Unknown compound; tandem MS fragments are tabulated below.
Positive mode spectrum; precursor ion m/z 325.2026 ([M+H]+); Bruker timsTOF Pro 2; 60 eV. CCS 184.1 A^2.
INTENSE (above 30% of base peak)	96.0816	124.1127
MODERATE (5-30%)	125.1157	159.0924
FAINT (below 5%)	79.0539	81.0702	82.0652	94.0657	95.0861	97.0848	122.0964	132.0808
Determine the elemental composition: C19H24N4O
What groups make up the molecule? tertiary amine, pyridine, piperidine
Molecular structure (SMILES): c1cc2c(c(-c3noc(C45CCCN(CCC4)C5)n3)n1)CCCC2
